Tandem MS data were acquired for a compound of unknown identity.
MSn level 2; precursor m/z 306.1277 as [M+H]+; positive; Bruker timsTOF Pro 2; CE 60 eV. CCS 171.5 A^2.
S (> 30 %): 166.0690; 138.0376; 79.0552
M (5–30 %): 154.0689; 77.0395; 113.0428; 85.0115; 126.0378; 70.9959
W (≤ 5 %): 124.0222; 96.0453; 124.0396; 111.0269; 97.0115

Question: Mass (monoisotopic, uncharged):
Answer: 305.1198
Question: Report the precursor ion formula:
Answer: C15H20N3O2S+
Question: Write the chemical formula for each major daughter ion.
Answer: 166.0690 C9H12NS+, 154.0689 C8H12NS+, 138.0376 C7H8NS+, 126.0378 C6H8NS+, 124.0222 C6H6NS+, 96.0453 C5H6NO+
Question: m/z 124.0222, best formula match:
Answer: C6H6NS+
Question: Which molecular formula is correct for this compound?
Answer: C15H19N3O2S
Question: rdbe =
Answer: 8
Question: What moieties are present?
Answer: amide, thiazole
Question: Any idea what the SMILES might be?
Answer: Cc1cc(CC(=O)NCCc2nc3c(s2)CCCC3)no1
